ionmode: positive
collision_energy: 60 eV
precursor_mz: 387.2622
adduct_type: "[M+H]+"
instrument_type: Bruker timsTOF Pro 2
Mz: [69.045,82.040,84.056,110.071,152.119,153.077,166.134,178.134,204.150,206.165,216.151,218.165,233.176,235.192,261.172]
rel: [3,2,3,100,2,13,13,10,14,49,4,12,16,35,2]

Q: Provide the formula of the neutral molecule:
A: C19H30N8O
Q: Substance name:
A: 3-(5-cyclohexyl-1H-1,2,4-triazol-3-yl)-N-[1-(4-methyl-4H-1,2,4-triazol-3-yl)ethyl]piperidine-1-carboxamide
Q: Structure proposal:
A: CC(NC(=O)N1CCCC(c2n[nH]c(C3CCCCC3)n2)C1)c1nncn1C
